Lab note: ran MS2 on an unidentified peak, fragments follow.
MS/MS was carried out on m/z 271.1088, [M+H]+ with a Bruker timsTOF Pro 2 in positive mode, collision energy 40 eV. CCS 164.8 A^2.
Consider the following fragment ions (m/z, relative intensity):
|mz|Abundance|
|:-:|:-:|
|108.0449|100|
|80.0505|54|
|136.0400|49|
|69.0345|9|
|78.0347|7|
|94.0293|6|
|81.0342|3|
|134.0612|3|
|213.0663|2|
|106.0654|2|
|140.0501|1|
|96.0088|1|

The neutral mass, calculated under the [M+H]+ assumption, is 271.1088 - 1.0073 = 270.1015 Da.
Filtering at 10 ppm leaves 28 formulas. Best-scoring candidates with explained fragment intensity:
C12H15FN2O4 -0.2 ppm, 99%
C8H14N8OS +1.5 ppm, 100%
C15H14N2O3 +4.0 ppm, 100%
C9H15N6O2P +7.8 ppm, 100%
C8H11FN8O2 +9.7 ppm, 100%
Rather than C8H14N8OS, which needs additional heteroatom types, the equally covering C15H14N2O3 is selected (+4.0 ppm, RDBE 10).
Consistent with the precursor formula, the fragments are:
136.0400 C7H6NO2+, loss of C8H9NO
108.0449 C6H6NO+, loss of C9H9NO2
94.0293 C5H4NO+, loss of C10H11NO2
80.0505 C5H6N+, loss of C10H9NO3
78.0347 C5H4N+, loss of C10H11NO3
Putative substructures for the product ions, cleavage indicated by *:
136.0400 *C(=O)c1ncoc1C1CC1
108.0449 *c1ncoc1C1CC1
Everything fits 5-cyclopropyl-N-(1,3-dihydro-2-benzofuran-5-yl)-1,3-oxazole-4-carboxamide, C15H14N2O3, SMILES O=C(Nc1ccc2c(c1)COC2)c1ncoc1C1CC1.
